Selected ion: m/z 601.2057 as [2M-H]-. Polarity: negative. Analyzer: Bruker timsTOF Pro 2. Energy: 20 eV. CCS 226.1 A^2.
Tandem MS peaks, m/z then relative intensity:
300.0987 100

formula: C15H15N3O4
precursor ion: C30H29N6O8-
fragments: 300.0987 C15H14N3O4-
